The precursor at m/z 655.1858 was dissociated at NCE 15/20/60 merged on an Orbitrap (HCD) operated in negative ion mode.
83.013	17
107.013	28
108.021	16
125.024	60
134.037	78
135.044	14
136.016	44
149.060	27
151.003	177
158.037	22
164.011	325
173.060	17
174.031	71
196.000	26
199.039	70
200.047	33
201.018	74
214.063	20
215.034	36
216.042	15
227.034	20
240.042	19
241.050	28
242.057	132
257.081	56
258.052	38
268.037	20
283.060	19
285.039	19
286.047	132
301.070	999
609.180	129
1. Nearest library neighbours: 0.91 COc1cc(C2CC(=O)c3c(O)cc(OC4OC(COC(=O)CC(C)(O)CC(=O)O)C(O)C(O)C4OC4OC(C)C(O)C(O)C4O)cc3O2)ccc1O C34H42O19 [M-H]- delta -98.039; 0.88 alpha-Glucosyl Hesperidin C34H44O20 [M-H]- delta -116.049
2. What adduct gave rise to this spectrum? [M+HCOO]-
3. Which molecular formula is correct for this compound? C28H34O15
4. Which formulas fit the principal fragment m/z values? 301.070 C16H13O6-; 164.011 C8H4O4-; 151.003 C7H3O4-
5. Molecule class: Flavonoid glycosides
6. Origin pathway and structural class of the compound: Shikimates and Phenylpropanoids / Flavonoids / Flavanones
7. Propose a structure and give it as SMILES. COc1ccc(C2CC(=O)c3c(O)cc(OC4OC(COC5OC(C)C(O)C(O)C5O)C(O)C(O)C4O)cc3O2)cc1O
8. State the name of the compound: hesperidin
